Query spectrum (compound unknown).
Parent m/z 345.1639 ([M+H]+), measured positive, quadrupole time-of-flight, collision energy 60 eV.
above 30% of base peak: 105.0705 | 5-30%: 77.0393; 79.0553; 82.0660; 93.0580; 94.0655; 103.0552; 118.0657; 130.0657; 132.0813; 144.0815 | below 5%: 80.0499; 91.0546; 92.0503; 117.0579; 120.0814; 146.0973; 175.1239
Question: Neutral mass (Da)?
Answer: 344.1558
Question: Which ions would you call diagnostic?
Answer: 77.0393 = phenyl
Question: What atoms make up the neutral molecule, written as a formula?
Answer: C19H24N2O2S
Question: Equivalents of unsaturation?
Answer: 9
Question: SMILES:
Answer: Cc1ccccc1CS(=O)(=O)N1CCC(Cc2cccnc2)CC1
